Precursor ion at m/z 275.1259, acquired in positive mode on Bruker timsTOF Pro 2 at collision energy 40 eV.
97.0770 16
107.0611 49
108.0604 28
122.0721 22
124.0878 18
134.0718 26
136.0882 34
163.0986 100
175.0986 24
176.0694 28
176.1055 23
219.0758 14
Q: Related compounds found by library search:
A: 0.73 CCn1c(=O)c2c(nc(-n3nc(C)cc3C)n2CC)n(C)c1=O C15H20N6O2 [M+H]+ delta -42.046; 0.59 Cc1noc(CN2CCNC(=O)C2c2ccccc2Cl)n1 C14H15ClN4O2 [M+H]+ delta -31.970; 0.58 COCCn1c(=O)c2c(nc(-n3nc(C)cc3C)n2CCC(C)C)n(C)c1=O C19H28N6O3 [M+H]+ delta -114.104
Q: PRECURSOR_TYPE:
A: [M+H]+
Q: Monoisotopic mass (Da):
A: 274.1178
Q: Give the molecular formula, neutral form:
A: C12H14N6O2
Q: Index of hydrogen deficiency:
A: 9
Q: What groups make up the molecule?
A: imidazole; pyrazole; pyrimidine
Q: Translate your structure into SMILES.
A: Cc1cc(C)n(-c2nc3c(c(=O)[nH]c(=O)n3C)n2C)n1
